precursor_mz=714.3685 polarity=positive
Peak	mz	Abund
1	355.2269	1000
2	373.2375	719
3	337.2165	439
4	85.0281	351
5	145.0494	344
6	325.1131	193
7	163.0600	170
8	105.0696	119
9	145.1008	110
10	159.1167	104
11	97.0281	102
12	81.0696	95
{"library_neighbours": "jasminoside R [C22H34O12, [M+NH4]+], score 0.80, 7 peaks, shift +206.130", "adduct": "[M+NH4]+", "formula": "C35H52O14", "np_class": "Terpenoids / Steroids / Cardenolides", "name": "Xysmalorin", "smiles": "O1CC(C2CCC3(O)C4CC=C5CC(OC6OC(CO)C(O)C(O)C6OC6OC(CO)C(O)C(O)C6O)CCC5(C)C4CCC23C)=CC1=O", "instrument": "Orbitrap ID-X", "collision_energy": "NCE 15/20/60 merged"}
